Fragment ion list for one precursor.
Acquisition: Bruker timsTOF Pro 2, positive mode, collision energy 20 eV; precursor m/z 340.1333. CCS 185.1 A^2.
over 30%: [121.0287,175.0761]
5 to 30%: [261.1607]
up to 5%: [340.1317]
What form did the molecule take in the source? [M+H]+. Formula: C15H21N3O4S. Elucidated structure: NS(=O)(=O)N1CCN(C(=O)c2ccc(OCC3CC3)cc2)CC1.
